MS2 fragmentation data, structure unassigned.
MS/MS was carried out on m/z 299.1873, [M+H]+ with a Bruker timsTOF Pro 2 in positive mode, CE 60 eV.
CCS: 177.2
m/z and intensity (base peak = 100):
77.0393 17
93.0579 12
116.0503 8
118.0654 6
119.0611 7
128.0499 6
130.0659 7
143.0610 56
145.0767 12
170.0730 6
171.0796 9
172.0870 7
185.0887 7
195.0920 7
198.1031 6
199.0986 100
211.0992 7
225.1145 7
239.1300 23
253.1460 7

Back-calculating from [M+H]+, 299.1873 - 1.0073 yields a neutral mass of 298.1800 Da.
Formula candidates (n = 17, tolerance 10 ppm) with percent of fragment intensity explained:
C17H22N4O +2.2 ppm, 98%
C9H26N6O3S +4.4 ppm, 56%
C16H26O5 +6.7 ppm, 49%
C10H19FN10 +7.4 ppm, 74%
Top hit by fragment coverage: C17H22N4O [+2.2 ppm, RDBE 9]
Product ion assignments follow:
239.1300 C14H15N4+, loss of C3H8O
199.0986 C11H11N4+, loss of C6H12O
145.0767 C9H9N2+, loss of C8H14N2O
143.0610 C9H7N2+, loss of C8H16N2O
119.0611 C7H7N2+, loss of C10H16N2O
93.0579 C6H7N+, loss of C11H16N3O
77.0393 C6H5+, loss of C11H18N4O; phenyl
Pieces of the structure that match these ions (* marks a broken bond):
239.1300 *C1CCN(c2cc(Nc3ccccc3)ncn2)C1
93.0579 *Nc1ccccc1
77.0393 *c1ccccc1
Structure: CCOCC1CCN(c2cc(Nc3ccccc3)ncn2)C1 (C17H22N4O).
